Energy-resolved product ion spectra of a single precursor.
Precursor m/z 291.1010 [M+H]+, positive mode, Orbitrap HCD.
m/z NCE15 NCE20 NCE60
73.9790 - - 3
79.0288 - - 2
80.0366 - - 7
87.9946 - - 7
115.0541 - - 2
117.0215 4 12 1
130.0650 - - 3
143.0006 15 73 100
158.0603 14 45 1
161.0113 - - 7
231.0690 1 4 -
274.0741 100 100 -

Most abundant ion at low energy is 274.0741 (C14H13ClN3O+); at high energy it is 143.0006 (C5H4ClN2O+).
1. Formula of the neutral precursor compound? C14H15ClN4O
2. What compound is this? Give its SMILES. Cn1ncc(Cl)c1C(=O)NC1Cc2ccccc2C1N
